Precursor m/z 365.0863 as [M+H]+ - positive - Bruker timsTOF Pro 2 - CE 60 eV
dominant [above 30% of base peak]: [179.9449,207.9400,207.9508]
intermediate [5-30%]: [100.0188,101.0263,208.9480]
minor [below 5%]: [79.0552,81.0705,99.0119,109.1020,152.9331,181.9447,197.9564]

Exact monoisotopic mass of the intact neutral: 364.0786. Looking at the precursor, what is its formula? C17H22BrN2O2+. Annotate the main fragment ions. 208.9480 C8H4BrNO+; 207.9508 C9H5BrO+; 207.9400 C8H3BrNO+; 197.9564 C7H5BrNO+; 179.9449 C7H3BrN+; 101.0263 C7H3N+; 100.0188 C7H2N+; 81.0705 C6H9+. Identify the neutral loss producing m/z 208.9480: C9H18NO. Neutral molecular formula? C17H21BrN2O2. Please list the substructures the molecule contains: amide, methoxy, nitrile, benzene ring, pyrrolidine, aryl bromide. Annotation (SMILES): CCCC1(COC)CCCN1C(=O)c1cccc(C#N)c1Br.
